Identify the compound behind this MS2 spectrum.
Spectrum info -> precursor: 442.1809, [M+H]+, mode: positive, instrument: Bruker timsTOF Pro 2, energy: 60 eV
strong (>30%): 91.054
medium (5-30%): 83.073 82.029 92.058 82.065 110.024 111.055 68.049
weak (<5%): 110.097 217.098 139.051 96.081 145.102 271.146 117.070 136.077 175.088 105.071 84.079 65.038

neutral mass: 441.1722
precursor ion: C23H28N3O4S+
fragments: 110.024 C5H4NO2+, 91.054 C7H7+, 83.073 C5H9N+, 82.065 C5H8N+, 82.029 C4H4NO+
diagnostic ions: 91.054 = benzyl/tropylium
formula: C23H27N3O4S
rdbe: 12
groups: imide, tertiary amine, sulfonamide, benzene ring, piperidine
smiles: Cc1cccc(S(=O)(=O)NC2CCN(C3CC(=O)N(Cc4ccccc4)C3=O)CC2)c1
